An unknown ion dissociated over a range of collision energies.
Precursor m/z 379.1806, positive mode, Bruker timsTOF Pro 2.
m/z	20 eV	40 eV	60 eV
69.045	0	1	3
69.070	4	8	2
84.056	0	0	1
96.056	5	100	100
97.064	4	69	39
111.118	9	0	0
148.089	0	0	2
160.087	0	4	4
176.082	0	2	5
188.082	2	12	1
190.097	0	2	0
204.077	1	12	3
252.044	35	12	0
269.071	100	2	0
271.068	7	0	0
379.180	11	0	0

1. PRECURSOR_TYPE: [M+H]+
2. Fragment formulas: 188.082 C10H10N3O+; 96.056 C4H6N3+
3. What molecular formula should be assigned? C18H26N4O3S
4. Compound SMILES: Cn1ncnc1COc1ccc(S(=O)(=O)NC2CCCCCCC2)cc1
